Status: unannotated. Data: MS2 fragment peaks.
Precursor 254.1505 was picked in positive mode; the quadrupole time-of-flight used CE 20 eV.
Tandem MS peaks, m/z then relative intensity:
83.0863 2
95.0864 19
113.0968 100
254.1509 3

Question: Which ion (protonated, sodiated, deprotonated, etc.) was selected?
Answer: [M+H]+
Question: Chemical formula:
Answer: C12H19N3O3
Question: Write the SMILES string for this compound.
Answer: CCC1(C(=O)NCc2nc(C)no2)CCOCC1
